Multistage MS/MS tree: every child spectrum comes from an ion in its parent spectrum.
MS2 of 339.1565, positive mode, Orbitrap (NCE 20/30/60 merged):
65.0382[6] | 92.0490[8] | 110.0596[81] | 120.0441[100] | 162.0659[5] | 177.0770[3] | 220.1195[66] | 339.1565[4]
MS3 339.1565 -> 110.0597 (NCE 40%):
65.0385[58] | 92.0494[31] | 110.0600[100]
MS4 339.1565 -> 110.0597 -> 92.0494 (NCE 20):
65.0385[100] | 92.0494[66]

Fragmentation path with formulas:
C17H19N6O2+ -(C11H11N5O)-> C6H8NO+ -(H2O)-> C6H6N+
adduct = [M+H]+
formula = C17H18N6O2
smiles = Cc1noc2ncnc(N3CCN(C(=O)Cc4ccccn4)CC3)c12
